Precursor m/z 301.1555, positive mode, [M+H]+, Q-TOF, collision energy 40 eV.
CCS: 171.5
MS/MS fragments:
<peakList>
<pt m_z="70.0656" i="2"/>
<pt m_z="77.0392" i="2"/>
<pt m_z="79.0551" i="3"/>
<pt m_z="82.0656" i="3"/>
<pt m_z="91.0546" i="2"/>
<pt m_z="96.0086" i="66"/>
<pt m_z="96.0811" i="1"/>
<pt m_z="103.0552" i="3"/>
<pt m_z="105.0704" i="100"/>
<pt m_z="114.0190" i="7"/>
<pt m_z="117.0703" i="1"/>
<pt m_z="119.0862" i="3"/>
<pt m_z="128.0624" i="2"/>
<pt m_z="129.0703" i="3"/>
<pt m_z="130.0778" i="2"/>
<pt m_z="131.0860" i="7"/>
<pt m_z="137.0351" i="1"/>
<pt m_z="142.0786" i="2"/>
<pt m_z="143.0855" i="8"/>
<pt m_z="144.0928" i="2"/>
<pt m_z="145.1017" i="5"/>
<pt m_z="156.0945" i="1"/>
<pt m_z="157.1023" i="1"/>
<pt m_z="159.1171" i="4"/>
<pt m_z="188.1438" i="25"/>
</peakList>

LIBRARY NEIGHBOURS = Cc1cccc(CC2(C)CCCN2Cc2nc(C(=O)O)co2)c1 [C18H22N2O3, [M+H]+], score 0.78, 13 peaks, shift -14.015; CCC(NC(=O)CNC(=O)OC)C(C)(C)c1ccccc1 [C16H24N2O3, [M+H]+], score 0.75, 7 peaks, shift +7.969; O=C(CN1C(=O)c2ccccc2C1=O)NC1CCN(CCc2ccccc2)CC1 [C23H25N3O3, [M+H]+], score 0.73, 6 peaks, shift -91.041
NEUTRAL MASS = 300.1474
FORMULA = C17H20N2O3
FRAGMENTS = 188.1438 C13H18N+, 159.1171 C12H15+, 145.1017 C11H13+, 143.0855 C11H11+, 131.0860 C10H11+, 114.0190 C4H4NO3+, 105.0704 C8H9+, 96.0086 C4H2NO2+
RDBE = 9
GROUPS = carboxylic acid, tertiary amine, benzene ring, piperidine
SMILES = Cc1ccc(C2CCCCN2Cc2nc(C(=O)O)co2)cc1
